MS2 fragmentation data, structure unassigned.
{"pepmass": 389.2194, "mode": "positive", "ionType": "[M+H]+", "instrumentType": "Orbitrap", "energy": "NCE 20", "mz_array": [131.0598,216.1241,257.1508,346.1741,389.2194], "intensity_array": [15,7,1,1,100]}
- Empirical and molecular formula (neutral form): C21H24N8
- What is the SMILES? Cc1cc(C)n(-c2cc(N3CCN(Cc4cn5ccccc5n4)CC3)ncn2)n1
